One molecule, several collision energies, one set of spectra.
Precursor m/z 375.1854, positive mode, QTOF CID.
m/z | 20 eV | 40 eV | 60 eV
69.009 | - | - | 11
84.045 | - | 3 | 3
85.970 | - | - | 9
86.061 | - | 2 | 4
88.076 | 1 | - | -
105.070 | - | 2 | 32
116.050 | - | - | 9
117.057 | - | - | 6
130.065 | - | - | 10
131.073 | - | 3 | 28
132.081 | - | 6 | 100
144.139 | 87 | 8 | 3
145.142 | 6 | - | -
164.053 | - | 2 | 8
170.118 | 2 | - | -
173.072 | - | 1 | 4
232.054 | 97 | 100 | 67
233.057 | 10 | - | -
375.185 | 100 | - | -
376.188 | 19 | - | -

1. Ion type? [M+H]+
2. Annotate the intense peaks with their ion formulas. 232.054 C11H10N3OS+, 144.139 C8H18NO+, 105.070 C8H9+, 69.009 C2HN2O+
3. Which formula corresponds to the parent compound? C19H26N4O2S
4. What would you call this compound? N-[5-(3,5-dimethylphenyl)-1,3,4-thiadiazol-2-yl]-2-(propan-2-yl)-1,4-oxazepane-4-carboxamide
5. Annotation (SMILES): Cc1cc(C)cc(-c2nnc(NC(=O)N3CCCOC(C(C)C)C3)s2)c1
